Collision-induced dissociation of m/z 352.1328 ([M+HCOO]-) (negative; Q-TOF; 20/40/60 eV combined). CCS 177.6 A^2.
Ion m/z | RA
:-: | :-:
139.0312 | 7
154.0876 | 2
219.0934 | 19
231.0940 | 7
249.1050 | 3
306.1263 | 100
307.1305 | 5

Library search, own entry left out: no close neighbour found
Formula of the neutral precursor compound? C15H18FN3O3
Ion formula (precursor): C16H19FN3O5-
Product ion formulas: 306.1263 C15H17FN3O3-, 231.0940 C13H12FN2O-, 219.0934 C12H12FN2O-
Proposed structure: CNC(=O)C12CCOCC1CN(C(=O)c1ccc(F)cn1)C2
